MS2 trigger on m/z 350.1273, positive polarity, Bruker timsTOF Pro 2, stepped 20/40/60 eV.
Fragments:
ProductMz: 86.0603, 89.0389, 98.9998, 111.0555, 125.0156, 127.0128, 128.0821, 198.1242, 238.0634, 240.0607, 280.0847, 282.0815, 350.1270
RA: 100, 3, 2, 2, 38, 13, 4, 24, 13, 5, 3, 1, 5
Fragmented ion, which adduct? [M+H]+. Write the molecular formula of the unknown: C17H20ClN3O3. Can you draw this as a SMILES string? CC(C)c1nc(C2COCCN2C(=O)Cc2cccc(Cl)c2)no1.
